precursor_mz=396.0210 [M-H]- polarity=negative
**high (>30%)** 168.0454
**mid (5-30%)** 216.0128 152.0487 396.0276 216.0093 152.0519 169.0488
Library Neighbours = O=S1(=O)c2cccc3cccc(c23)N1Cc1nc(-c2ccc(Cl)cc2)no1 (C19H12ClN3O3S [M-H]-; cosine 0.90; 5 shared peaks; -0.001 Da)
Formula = C19H12ClN3O3S
Smiles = O=S1(=O)c2cccc3cccc(c23)N1Cc1nc(-c2cccc(Cl)c2)no1
Instrument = Bruker timsTOF Pro 2
Collision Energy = 20 eV
Ccs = 193.2
